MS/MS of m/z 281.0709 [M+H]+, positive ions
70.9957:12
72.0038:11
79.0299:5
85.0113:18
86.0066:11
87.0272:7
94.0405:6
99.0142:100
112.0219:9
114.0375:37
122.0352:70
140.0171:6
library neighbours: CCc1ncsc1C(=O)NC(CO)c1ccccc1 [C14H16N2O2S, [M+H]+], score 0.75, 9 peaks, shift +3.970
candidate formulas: C11H12N4O3S (+2.2 ppm), C10H17ClN2O3S (-4.3 ppm), C6H12F4N4O2S (+6.8 ppm), C5H12ClF3N6O2 (-9.3 ppm); 42 CHNOPSFCl formulas within 10 ppm
formula: C11H12N4O3S
fragments: 122.0352 C5H4N3O+, 114.0375 C5H8NS+, 112.0219 C5H6NS+, 99.0142 C4H5NS+, 86.0066 C3H4NS+
rdbe: 8
smiles: CCc1ncsc1C(=O)Nc1ccn(CC(=O)O)n1
name: 2-[3-(4-ethyl-1,3-thiazole-5-amido)-1H-pyrazol-1-yl]acetic acid
instrument: Bruker timsTOF Pro 2
collision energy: 60 eV
ccs: 157.1
